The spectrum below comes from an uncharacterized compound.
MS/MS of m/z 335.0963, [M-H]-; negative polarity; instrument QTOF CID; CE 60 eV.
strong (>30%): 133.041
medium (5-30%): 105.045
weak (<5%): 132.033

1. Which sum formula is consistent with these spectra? C18H16N4OS
2. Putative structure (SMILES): Cc1ccccc1Nc1nc(Cn2ccc(C)c(C#N)c2=O)cs1
